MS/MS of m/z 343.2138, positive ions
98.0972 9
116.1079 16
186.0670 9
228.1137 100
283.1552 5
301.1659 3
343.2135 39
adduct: [M+H]+
neutral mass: 342.2056
formula: C19H26N4O2
fragments: 283.1552 C16H19N4O+; 228.1137 C13H14N3O+; 186.0670 C10H8N3O+; 116.1079 C6H14NO+; 98.0972 C6H12N+
smiles: c1(-c2cc(NC(=O)N(C)CC(O)C3CC3)n(C(C)C)n2)ccccc1
instrument: Bruker timsTOF Pro 2
collision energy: 20 eV
ccs: 190.8
